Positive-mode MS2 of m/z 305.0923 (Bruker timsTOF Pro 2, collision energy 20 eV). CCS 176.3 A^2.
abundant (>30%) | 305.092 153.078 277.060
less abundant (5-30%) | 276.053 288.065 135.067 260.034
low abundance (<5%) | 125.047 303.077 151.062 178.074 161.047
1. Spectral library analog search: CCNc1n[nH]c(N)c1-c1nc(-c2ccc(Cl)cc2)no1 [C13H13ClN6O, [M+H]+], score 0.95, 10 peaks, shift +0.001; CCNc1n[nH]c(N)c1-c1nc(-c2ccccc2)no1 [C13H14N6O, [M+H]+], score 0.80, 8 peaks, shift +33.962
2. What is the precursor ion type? [M+H]+
3. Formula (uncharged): C13H13ClN6O
4. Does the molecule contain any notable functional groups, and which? benzene ring; pyrazole; aryl chloride
5. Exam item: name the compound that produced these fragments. 4-[3-(3-chlorophenyl)-1,2,4-oxadiazol-5-yl]-N3-ethyl-1H-pyrazole-3,5-diamine
6. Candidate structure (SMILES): CCNc1n[nH]c(N)c1-c1nc(-c2cccc(Cl)c2)no1
